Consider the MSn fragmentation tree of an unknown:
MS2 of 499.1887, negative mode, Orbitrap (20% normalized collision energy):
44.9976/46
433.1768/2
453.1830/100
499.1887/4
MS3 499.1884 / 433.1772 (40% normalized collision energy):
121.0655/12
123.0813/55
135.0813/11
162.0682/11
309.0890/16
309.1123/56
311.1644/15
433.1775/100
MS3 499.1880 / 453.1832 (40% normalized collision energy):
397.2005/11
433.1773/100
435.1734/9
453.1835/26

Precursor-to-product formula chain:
C25H33ClFO7-, minus CH3FO2 gives C24H30ClO5-
C25H33ClFO7-, minus CH2O2 gives C24H31ClFO5-
Q: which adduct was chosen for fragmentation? [M+HCOO]-
Empirical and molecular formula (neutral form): C24H32ClFO5
So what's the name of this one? halcinonide
Any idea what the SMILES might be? CC1(C)OC2CC3C4CCC5=CC(=O)CCC5(C)C4(F)C(O)CC3(C)C2(C(=O)CCl)O1
